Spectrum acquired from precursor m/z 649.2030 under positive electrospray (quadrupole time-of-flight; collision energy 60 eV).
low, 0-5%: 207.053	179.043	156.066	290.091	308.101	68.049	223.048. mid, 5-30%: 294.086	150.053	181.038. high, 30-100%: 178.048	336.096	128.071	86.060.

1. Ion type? [2M+Na]+
2. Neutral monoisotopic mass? 313.1063
3. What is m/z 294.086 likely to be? C14H13N3NaO3+
4. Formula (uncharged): C16H15N3O4
5. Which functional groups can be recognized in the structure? amide, alcohol, benzene ring, pyrrolidine, furan
6. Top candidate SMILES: CC(=O)N1CC(O)CC1c1nc(-c2cc3ccccc3o2)no1
